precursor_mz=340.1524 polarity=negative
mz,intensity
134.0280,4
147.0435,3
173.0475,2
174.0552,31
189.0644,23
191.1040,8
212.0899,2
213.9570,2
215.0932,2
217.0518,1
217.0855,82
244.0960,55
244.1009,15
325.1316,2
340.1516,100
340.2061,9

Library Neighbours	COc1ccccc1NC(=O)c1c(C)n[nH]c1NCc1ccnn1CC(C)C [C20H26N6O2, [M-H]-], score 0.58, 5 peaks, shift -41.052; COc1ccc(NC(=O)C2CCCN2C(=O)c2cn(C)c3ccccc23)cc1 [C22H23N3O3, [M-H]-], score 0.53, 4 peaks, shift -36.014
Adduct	[M-H]-
Neutral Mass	341.1600
Candidate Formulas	C16H19N7O2 (-1.0 ppm), C24H20FN (+5.0 ppm), C17H28NO2PS (+5.4 ppm); 41 CHNOPSFCl formulas within 10 ppm
Formula	C16H19N7O2
Fragments	217.0855 C9H9N6O-, 191.1040 C8H11N6-
Groups	amide; methoxy; benzene ring; pyrazole
Smiles	COc1ccccc1NC(=O)c1c(C)n[nH]c1NCc1cnn(C)n1
Instrument	Bruker timsTOF Pro 2
Collision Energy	20 eV
Ccs	200.8
